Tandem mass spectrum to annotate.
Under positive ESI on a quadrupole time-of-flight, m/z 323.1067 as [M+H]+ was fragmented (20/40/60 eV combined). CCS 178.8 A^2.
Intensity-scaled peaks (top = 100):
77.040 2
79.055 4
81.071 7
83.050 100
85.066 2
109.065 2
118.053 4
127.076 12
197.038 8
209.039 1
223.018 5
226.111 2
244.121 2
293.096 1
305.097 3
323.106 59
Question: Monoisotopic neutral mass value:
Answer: 322.0987
Question: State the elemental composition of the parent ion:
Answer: C15H19N2O4S+
Question: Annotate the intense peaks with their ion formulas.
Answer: 223.018 C9H7N2O3S+; 197.038 C8H9N2O2S+; 118.053 C7H6N2+; 83.050 C5H7O+; 81.071 C6H9+
Question: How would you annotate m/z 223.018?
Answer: C9H7N2O3S+
Question: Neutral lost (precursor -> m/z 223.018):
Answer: C6H12O
Question: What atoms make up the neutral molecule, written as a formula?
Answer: C15H18N2O4S
Question: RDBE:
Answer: 8
Question: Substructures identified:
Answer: benzene ring
Question: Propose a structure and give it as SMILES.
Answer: CS(=O)(=O)c1ccc(-c2noc(CC3CCOCC3)n2)cc1
